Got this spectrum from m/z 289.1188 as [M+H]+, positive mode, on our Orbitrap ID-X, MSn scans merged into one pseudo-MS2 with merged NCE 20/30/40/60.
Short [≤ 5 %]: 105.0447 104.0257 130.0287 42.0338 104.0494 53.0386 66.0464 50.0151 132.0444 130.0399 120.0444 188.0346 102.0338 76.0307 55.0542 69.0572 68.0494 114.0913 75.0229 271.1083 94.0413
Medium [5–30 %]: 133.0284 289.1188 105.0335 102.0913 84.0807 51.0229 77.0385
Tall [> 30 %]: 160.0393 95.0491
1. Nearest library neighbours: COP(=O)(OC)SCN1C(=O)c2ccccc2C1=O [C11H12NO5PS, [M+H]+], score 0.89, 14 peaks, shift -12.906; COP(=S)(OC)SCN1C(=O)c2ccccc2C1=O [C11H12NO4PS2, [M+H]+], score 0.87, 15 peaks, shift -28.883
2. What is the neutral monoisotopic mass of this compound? 288.1110
3. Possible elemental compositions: C15H16N2O4 (+1.8 ppm), C8H13F5N6 (-2.3 ppm), C12H23ClF2OS (-3.8 ppm); 19 CHNOPSFCl formulas within 5 ppm
4. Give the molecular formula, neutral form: C15H16N2O4
5. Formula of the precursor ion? C15H17N2O4+
6. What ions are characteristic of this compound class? 105.0335 = benzoyl; 77.0385 = phenyl
7. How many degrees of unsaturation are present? 9
8. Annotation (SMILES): C1N(C(=O)CN2C(=O)c3ccccc3C2=O)CC1(O)CC
